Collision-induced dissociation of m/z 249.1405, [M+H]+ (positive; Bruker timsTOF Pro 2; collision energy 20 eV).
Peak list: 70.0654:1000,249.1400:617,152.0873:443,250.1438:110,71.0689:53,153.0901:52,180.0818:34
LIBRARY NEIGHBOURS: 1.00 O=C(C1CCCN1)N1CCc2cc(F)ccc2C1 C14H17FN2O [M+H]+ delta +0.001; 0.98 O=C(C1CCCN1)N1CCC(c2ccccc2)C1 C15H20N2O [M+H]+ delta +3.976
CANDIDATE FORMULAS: C14H17FN2O (+3.0 ppm), C12H22FO2P (-3.7 ppm), C14H20N2S (-6.0 ppm), C17H16N2 (+7.6 ppm), C7H14F2N8 (+9.2 ppm); 9 CHNOPSFCl formulas within 10 ppm
FORMULA: C14H17FN2O
FRAGMENTS: 180.0818 C10H11FNO+; 152.0873 C9H11FN+; 70.0654 C4H8N+
GROUPS: amide, secondary amine, benzene ring, pyrrolidine, aryl fluoride
SMILES: O=C(C1CCCN1)N1CCc2cccc(F)c2C1
